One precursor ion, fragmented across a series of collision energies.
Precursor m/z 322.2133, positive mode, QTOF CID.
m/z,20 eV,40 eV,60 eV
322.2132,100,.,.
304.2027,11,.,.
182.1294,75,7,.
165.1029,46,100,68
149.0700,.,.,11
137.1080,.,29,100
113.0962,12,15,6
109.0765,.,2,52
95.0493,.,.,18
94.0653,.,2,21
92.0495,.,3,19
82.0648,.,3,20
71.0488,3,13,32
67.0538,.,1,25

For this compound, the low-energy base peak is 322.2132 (C17H28N3O3+) and the high-energy base peak is 137.1080 (C8H13N2+).
- Ion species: [M+H]+
- Note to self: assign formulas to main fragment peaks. 304.2027 C17H26N3O2+, 182.1294 C9H16N3O+, 165.1029 C9H13N2O+, 149.0700 C8H9N2O+, 137.1080 C8H13N2+, 113.0962 C7H13O+, 109.0765 C6H9N2+, 95.0493 C6H7O+
- Write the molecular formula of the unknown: C17H27N3O3
- Translate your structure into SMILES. CCc1n[nH]c(=O)c(CNC(=O)C2CCCOC2CC)c1CC
